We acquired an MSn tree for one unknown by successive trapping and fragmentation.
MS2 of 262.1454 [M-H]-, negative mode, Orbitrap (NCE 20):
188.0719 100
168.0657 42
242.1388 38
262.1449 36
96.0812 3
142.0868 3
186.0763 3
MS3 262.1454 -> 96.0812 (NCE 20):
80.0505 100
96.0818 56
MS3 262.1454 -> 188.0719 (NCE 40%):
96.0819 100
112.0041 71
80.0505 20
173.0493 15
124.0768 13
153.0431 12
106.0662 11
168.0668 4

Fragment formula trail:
C12H21FNO4- -(C6H11FO4)-> C6H10N-
Predicted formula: C12H22FNO4. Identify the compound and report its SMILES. CN(C(=O)OC(C)(C)C)C(CC(C)(C)F)C(=O)O. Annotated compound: 4-fluoro-4-methyl-2-[methyl-[(2-methylpropan-2-yl)oxycarbonyl]amino]pentanoic acid.
